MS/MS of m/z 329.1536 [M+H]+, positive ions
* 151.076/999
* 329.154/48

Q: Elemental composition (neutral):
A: C15H24N2O4S
Q: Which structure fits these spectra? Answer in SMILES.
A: CNS(=O)(=O)C1CCCN(Cc2ccc(OC)c(OC)c2)C1
Q: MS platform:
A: Bruker timsTOF Pro 2
Q: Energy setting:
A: 20 eV
Q: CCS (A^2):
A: 174.8
